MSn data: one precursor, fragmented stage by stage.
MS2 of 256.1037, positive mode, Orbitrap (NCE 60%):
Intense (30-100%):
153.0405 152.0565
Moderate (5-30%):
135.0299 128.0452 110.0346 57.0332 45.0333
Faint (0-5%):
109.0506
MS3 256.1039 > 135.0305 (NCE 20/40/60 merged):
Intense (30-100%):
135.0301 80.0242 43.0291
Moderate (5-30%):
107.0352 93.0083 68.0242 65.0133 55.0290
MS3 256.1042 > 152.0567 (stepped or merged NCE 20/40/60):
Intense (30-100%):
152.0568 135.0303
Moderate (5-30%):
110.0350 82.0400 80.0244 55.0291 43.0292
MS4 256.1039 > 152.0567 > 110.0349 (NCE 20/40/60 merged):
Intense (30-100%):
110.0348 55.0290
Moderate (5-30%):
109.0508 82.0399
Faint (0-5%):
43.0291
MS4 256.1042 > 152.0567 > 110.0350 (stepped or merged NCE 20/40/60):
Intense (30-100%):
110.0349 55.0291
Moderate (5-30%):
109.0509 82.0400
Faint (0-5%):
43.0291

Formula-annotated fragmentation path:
C9H14N5O4+ -(C4H11NO3)-> C5H3N4O+
C9H14N5O4+ -(C4H8O3)-> C5H6N5O+ -(CH2N2)-> C4H4N3O+
C9H14N5O4+ -(C4H8O3)-> C5H6N5O+ -(CH2N2)-> C4H4N3O+
adduct: [M+H]+
formula: C9H13N5O4
class: Imidazopyrimidines / Purines and purine derivatives
np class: Alkaloids; Pseudoalkaloids; pteridine alkaloids
smiles: Nc1nc(=O)c2ncn(COC(CO)CO)c2[nH]1
name: Ganciclovir
